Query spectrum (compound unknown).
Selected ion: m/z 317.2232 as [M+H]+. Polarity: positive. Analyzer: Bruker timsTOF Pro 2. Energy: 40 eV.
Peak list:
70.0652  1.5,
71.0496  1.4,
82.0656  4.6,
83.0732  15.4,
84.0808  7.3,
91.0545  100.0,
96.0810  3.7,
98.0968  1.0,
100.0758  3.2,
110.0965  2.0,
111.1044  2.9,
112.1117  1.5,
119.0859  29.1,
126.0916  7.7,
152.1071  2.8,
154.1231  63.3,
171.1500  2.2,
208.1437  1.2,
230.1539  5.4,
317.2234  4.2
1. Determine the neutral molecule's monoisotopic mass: 316.2151
2. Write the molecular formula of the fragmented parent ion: C19H29N2O2+
3. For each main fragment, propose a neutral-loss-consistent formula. 154.1231 C9H16NO+; 119.0859 C9H11+; 91.0545 C7H7+
4. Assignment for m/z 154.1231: C9H16NO+
5. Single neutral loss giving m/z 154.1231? C10H13NO
6. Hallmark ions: 91.0545 = benzyl/tropylium; 84.0808 = tetrahydropyridinium (piperidine type)
7. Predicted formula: C19H28N2O2
8. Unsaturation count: 7
9. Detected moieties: amide; tertiary amine; benzene ring; piperidine
10. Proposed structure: C1OCCC1N1CCC(NC(=O)C(CC)c2ccccc2)CC1
